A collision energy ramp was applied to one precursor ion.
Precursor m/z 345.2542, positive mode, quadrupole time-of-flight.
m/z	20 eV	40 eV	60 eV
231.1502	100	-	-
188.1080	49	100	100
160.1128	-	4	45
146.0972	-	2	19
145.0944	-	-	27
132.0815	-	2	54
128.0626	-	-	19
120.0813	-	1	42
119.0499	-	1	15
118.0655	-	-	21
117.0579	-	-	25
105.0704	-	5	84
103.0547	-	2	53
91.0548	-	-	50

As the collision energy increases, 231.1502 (C14H19N2O+) gives way to 188.1080 (C12H14NO+) as the dominant ion.
Q: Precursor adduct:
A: [M+H]+
Q: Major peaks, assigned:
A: 231.1502 C14H19N2O+; 188.1080 C12H14NO+; 160.1128 C11H14N+; 146.0972 C10H12N+; 132.0815 C9H10N+; 128.0626 C10H8+; 120.0813 C8H10N+; 118.0655 C8H8N+
Q: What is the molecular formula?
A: C21H32N2O2
Q: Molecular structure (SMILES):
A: CC1(C)CC(NCc2ccc(CN3CCCC3=O)cc2)CC(C)(C)O1
Q: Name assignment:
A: 1-[(4-{[(2,2,6,6-tetramethyloxan-4-yl)amino]methyl}phenyl)methyl]pyrrolidin-2-one
